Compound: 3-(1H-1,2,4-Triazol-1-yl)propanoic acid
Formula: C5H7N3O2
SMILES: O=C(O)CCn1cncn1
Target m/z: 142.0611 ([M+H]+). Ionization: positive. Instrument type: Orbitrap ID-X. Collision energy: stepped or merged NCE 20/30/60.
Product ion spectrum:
- above 30% of base peak: 70.0396 [C2H4N3+] 142.0608 [C5H8N3O2+]
- 5-30%: 43.0289 73.0281 [C3H5O2+]
- below 5%: 43.0177 [C2H3O+] 45.0333 [C2H5O+] 55.0176 [C3H3O+]
